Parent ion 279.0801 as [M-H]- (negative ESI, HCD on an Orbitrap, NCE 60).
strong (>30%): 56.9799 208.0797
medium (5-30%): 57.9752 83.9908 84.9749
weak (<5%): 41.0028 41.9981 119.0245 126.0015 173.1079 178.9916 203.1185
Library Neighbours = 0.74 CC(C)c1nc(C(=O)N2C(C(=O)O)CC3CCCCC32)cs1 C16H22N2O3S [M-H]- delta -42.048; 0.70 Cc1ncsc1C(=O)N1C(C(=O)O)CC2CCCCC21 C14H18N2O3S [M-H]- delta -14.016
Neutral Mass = 280.0882
Candidate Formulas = C11H18FO5P (-0.8 ppm), C7H17N6O2PS (+0.9 ppm), C13H16N2O3S (-2.8 ppm), C13H19ClF2S (+3.5 ppm), C13H13F5O (-4.6 ppm); 16 CHNOPSFCl formulas within 5 ppm
Formula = C13H16N2O3S
Fragments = 208.0797 C11H14NOS-, 83.9908 C3H2NS-
Smiles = O=C(O)C1CC2CCCCC2N1C(=O)c1cscn1
Name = 1-(1,3-thiazole-4-carbonyl)-octahydro-1H-indole-2-carboxylic acid
